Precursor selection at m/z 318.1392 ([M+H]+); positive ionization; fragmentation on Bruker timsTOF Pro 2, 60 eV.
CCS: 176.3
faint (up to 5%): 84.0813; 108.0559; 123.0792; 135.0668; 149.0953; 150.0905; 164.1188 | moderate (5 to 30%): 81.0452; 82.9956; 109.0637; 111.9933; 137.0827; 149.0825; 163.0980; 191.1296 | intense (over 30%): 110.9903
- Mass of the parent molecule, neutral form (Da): 317.1310
- Formula: C15H19N5OS
- In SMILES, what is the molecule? CNc1cc(N2CCCC2CNC(=O)c2ccsc2)ncn1
